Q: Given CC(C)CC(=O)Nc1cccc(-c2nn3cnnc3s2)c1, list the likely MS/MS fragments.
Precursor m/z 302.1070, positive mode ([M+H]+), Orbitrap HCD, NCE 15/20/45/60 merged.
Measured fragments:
# over 30%
302.1070
# 5 to 30%
57.0697, 62.0183, 92.0492, 134.0711, 176.0276, 218.0496
# up to 5%
85.0645, 105.0444, 132.0554, 133.0633, 159.0663, 164.0275, 186.0773, 191.0384
